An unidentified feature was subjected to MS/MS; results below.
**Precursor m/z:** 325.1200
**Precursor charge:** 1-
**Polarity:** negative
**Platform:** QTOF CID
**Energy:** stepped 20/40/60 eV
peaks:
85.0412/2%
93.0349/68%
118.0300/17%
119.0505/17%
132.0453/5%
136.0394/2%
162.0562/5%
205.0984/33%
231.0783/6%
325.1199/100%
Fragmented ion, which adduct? [M-H]-
Molecular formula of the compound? C18H18N2O4
Any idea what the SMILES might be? O=C(NCCNC(=O)c1ccc(O)cc1)c1ccc2c(c1)COC2
